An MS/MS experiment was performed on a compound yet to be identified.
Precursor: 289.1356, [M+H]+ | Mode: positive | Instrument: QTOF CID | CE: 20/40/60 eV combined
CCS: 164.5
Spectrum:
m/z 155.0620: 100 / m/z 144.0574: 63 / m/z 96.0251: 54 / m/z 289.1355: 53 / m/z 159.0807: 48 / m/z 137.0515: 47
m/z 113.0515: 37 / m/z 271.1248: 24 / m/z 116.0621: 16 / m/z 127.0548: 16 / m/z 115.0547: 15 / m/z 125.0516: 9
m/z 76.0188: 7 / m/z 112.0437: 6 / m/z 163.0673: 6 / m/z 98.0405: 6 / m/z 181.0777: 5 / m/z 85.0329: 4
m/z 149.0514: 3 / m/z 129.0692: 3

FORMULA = C16H17FN2O2
SMILES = COc1cccc(C2CC(O)CN2c2ccc(F)cn2)c1
